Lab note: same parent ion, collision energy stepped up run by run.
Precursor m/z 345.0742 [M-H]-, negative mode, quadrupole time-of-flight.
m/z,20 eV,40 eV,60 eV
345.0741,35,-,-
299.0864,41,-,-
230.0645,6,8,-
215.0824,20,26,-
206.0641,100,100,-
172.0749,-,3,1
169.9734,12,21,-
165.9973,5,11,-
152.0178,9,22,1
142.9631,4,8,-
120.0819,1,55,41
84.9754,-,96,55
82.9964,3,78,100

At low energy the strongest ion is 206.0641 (C11H12NOS-), but at high energy 82.9964 (C4H3S-) outgrows it.
- Main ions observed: 299.0864 C16H15N2O2S-; 215.0824 C12H11N2O2-; 206.0641 C11H12NOS-; 169.9734 C6H4NOS2-; 165.9973 C7H4NO2S-; 152.0178 C7H6NOS-; 120.0819 C8H10N-; 84.9754 C3HOS-
- Which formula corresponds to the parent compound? C17H18N2O2S2
- Compound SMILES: c1(C(=O)N2CSCC2C(=O)Nc2ccc(C)cc2C)cccs1
